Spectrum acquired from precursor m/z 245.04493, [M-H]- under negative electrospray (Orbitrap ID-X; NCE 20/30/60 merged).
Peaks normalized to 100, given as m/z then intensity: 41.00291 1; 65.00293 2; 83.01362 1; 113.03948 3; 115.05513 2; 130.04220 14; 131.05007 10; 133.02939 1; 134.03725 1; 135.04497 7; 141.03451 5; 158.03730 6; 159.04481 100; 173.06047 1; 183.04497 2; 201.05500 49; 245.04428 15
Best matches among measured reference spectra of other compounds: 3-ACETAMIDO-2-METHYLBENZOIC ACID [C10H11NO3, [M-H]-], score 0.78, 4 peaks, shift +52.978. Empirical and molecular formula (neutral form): C13H10O5. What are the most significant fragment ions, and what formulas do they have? 201.05500 C12H9O3-; 135.04497 C8H7O2-. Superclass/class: Benzenoids > Phenols > Benzenediols. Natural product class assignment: Shikimates and Phenylpropanoids; Styrylpyrones; Kavalactones and derivatives. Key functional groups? phenol, benzene ring. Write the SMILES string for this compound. c1c(O)cc(C=Cc2ccc(O)c(O)c2)oc1=O. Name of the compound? hispidin. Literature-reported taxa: Inonotus hispidus, Phellinus linteus, Phaeolus schweinitzii, Inonotus baumii and others.
